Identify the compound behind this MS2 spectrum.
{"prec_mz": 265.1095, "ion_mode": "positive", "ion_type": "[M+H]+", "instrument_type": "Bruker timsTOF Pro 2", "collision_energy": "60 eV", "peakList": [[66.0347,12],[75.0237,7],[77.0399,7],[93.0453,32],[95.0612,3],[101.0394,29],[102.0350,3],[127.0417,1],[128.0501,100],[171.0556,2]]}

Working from [M+H]+: M = 265.1095 - 1.0073 = 264.1022 Da.
Candidates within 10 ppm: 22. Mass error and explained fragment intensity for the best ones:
C12H13FN4O2 -0.1 ppm, 100%
C13H17N2O2P -2.0 ppm, 100%
C14H17ClN2O -2.7 ppm, 99%
C15H12N4O +4.2 ppm, 100%
C12H16N4OS -8.6 ppm, 100%
Parsimony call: C15H12N4O (+4.2 ppm, RDBE 12) beats C12H13FN4O2, which covers the fragments equally but needs more heteroatom kinds.
Assign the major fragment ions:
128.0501 C9H6N+, loss of C6H7N3O
93.0453 C5H5N2+, loss of C10H8N2O
77.0399 C6H5+, loss of C9H8N4O; phenyl
Fragment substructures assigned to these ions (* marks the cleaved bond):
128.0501 *c1ccc2ccccc2n1
93.0453 *c1cnc(C)cn1
Annotation: Cc1cnc(C(=O)Nc2ccc3ccccc3n2)cn1, C15H12N4O
